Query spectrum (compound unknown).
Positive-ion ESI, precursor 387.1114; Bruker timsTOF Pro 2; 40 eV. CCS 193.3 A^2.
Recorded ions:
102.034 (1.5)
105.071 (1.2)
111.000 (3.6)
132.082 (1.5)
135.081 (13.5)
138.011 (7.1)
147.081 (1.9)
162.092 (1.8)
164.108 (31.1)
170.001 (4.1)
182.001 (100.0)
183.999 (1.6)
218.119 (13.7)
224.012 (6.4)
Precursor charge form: [M+H]+. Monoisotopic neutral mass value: 386.1033. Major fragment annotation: 224.012 C10H7ClNO3+; 218.119 C13H16NO2+; 182.001 C8H5ClNO2+; 170.001 C7H5ClNO2+; 164.108 C10H14NO+; 138.011 C7H5ClN+; 135.081 C9H11O+. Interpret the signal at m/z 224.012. C10H7ClNO3+. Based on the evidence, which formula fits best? C20H19ClN2O4. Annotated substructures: amide; methoxy; benzene ring; aryl chloride. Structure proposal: O=C(CCn1c(=O)oc2cc(Cl)ccc21)N1CCc2c(cccc2OC)C1. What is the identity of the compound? 6-chloro-3-[3-(5-methoxy-1,2,3,4-tetrahydroisoquinolin-2-yl)-3-oxopropyl]-2,3-dihydro-1,3-benzoxazol-2-one.
